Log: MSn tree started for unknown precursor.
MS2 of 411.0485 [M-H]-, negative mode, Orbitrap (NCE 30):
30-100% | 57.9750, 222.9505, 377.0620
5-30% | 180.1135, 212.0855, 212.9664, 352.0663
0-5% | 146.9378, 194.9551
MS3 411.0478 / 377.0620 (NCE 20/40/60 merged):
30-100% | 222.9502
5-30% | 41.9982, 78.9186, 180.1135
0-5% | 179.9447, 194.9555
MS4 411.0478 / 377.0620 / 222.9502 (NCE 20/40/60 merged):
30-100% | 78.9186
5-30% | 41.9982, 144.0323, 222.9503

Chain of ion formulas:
C16H20BrN4O2S-, minus H2S gives C16H18BrN4O2-
1. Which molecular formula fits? C16H21BrN4O2S
2. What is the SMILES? O=C(CCN1CCCCC1)NNC(=S)NC(=O)c1ccc(Br)cc1
